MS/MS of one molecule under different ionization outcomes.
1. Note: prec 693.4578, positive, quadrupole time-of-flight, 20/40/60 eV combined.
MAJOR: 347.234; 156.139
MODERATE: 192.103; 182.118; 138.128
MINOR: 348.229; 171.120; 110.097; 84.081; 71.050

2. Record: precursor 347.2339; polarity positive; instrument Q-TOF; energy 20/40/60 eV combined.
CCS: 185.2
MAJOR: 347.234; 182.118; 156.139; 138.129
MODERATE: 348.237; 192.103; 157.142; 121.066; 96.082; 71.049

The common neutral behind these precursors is 346.2253 from 693.4578 as [2M+H]+; 346.2266 from 347.2339 as [M+H]+.
{"formula": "C20H30N2O3", "fragments": "from the [2M+H]+ precursor, 347.234 C20H31N2O3+; 192.103 C11H14NO2+; 182.118 C10H16NO2+; 156.139 C9H18NO+; 138.128 C9H16N+", "smiles": "C1CCC(C2CCN(C(=O)NCCc3ccccc3OCC)CC2)O1", "name": "N-[2-(2-ethoxyphenyl)ethyl]-4-(oxolan-2-yl)piperidine-1-carboxamide"}
